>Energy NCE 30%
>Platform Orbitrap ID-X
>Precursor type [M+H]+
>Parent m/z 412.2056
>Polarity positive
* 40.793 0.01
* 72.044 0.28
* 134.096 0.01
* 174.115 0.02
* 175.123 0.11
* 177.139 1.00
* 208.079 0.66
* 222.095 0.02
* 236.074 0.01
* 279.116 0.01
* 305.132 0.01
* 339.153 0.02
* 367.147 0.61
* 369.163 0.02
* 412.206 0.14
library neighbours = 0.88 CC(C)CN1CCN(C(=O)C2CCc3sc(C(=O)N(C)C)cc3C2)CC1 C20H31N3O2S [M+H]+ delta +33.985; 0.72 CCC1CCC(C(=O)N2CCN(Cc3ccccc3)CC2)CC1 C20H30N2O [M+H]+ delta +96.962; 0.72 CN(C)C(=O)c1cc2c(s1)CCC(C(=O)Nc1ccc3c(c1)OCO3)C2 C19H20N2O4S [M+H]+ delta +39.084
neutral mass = 411.1980
formula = C23H29N3O2S
precursor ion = C23H30N3O2S+
fragments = 367.147 C21H23N2O2S+; 208.079 C11H14NOS+; 177.139 C11H17N2+; 175.123 C11H15N2+; 72.044 C3H6NO+
name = N,N-DIMETHYL-5-[4-(3-METHYLPHENYL)PIPERAZINE-1-CARBONYL]-4,5,6,7-TETRAHYDRO-1-BENZOTHIOPHENE-2-CARBOXAMIDE
smiles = Cc1cccc(N2CCN(C(=O)C3CCc4sc(C(=O)N(C)C)cc4C3)CC2)c1
